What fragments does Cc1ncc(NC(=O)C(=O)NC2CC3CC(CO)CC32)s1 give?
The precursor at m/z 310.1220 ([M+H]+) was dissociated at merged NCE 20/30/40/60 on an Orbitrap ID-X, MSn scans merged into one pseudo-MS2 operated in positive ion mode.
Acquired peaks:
dominant (30-100%):
56.0130 [C2H2NO+]	99.9850	141.0115 [C5H5N2OS+]	310.1220 [C14H20N3O3S+]
intermediate (5-30%):
44.9794	58.9950	71.9901	79.0541 [C6H7+]	107.0853 [C8H11+]
minor (0-5%):
56.9793	85.9694	186.0331 [C6H8N3O2S+]
